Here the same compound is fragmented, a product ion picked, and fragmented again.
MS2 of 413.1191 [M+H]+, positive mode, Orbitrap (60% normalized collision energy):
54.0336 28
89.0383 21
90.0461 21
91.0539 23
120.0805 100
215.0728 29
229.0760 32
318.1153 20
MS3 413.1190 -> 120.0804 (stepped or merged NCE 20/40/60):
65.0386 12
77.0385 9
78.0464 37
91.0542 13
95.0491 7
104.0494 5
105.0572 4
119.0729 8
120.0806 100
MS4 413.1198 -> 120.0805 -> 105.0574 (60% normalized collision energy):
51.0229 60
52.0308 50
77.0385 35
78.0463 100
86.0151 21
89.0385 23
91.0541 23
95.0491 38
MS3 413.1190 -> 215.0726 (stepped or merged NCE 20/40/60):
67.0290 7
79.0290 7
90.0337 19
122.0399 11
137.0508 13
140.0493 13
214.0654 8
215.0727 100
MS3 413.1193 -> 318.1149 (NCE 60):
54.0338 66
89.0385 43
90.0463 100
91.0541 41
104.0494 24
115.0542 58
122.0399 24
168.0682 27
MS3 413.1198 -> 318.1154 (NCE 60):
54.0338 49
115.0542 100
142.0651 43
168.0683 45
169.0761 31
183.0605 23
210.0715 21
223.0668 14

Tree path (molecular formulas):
C19H18FN6O2S+ -(C8H10N2O2S)-> C11H8FN4+
C19H18FN6O2S+ -(CH5NO2S)-> C18H13FN5+
C19H18FN6O2S+ -(CH5NO2S)-> C18H13FN5+
- What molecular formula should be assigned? C19H17FN6O2S
- Assigned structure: CNS(=O)(=O)c1ccc(CNc2ccc3nnc(-c4ccccc4F)n3n2)cc1
